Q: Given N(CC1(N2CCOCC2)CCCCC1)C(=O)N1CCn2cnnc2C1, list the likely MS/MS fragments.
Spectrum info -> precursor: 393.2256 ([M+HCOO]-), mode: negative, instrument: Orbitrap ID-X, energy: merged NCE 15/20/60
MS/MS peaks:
44.9979(69.8), 68.0254(5.2), 81.0332(24.9), 82.0411(7.4), 96.0569(3.8), 123.0675(54.5), 347.2201(100.0), 393.2259(7.7)
